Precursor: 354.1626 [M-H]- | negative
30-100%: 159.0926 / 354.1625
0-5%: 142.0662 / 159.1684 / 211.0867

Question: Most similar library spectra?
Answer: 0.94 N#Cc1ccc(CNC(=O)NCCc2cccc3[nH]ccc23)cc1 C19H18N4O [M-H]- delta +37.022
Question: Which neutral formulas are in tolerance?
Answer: C20H22FN3O2 (+0.8 ppm), C14H27ClFN3O4 (+6.9 ppm), C15H20F3N7 (-9.4 ppm), C10H26N7O5P (-9.6 ppm); 44 CHNOPSFCl formulas within 10 ppm
Question: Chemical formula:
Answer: C20H22FN3O2
Question: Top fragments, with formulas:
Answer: 159.0926 C10H11N2-; 142.0662 C10H8N-
Question: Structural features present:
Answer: methoxy, urea, benzene ring, indole, aryl fluoride
Question: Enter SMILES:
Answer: COc1ccc(C(C)NC(=O)NCCc2c[nH]c3ccccc23)cc1F
Question: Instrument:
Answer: Bruker timsTOF Pro 2
Question: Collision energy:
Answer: 20 eV
Question: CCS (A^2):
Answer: 180.2
